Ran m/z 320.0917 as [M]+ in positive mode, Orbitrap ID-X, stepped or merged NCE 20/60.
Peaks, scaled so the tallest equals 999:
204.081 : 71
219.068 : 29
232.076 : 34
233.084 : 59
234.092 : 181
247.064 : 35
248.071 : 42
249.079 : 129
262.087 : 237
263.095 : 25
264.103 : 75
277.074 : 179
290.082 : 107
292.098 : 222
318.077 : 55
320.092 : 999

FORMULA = C19H14NO4+
FRAGMENTS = 292.098 C18H14NO3+, 262.087 C17H12NO2+, 234.092 C16H12NO+
NP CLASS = Alkaloids > Tyrosine alkaloids
GROUPS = benzene ring; pyridine
NAME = Coptisine
SMILES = c1c2c(cc3c1OCO3)-c1cc3ccc4c(c3c[n+]1CC2)OCO4
REPORTED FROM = Fumaria capreolata, Coptis japonica, Chelidonium majus, Coptis chinensis, among others
